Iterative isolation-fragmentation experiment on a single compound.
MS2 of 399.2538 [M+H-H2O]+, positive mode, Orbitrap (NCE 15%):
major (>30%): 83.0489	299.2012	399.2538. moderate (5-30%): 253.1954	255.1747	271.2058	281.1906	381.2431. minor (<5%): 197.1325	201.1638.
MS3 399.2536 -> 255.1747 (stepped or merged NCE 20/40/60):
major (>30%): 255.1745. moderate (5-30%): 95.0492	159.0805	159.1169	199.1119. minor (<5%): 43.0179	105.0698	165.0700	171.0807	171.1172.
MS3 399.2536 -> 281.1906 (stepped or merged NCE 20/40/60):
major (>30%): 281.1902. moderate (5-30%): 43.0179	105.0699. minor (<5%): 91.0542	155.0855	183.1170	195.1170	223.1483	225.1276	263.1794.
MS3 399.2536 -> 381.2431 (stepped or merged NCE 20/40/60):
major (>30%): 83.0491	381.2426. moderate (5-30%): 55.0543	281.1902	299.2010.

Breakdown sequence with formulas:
C25H35O4+ -(C7H12O3)-> C18H23O+
C25H35O4+ -(C5H10O3)-> C20H25O+
C25H35O4+ -(H2O)-> C25H33O3+
Formula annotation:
C25H36O5
Elucidated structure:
CC(C)=CCCC1(C)C=CC(OC(=O)C=C(C)C)C(C)(O)C=CC(=O)C(CO)=CC1
Which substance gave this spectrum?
vibsanin B
Typical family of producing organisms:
Adoxaceae
